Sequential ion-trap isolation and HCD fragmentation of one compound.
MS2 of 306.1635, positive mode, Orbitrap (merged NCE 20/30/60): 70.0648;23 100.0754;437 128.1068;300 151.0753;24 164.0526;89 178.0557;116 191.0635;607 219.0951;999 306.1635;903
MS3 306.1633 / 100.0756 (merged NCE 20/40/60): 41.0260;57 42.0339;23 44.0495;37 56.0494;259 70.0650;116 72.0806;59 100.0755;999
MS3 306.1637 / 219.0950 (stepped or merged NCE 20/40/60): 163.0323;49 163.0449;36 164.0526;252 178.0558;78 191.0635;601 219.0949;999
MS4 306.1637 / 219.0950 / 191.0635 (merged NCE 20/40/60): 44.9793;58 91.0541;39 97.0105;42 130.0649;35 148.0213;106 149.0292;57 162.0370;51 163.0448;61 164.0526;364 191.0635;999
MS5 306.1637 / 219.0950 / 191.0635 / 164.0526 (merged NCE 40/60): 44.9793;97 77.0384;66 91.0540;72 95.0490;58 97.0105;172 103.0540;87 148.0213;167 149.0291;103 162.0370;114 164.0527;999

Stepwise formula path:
C16H24N3OS+, minus C11H14N2S gives C5H10NO+
C16H24N3OS+, minus C4H9NO gives C12H15N2S+, minus C2H4 gives C10H11N2S+, minus CHN gives C9H10NS+
Which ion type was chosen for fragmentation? [M+H]+
Identify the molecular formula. C16H23N3OS
Structure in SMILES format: Cc1ccc2sc(NCCCN3CCOCC3)nc2c1C
